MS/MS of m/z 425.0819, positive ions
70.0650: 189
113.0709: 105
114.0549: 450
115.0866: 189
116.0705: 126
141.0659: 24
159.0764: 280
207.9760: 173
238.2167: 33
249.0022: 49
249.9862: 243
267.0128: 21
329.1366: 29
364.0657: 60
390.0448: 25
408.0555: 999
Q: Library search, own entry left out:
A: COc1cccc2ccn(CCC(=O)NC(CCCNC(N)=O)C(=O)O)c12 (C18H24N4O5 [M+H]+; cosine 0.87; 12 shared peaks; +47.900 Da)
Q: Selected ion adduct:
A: [M+H]+
Q: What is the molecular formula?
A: C17H21BrN4O4
Q: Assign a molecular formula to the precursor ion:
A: C17H22BrN4O4+
Q: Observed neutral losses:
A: H3N (ammonia) to 408.0555
Q: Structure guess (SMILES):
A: NC(=O)NCCCC(NC(=O)CCn1ccc2c(Br)cccc21)C(=O)O
Q: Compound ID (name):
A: EiM08-12025
Q: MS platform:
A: Orbitrap ID-X
Q: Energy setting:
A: 20% (normalized)
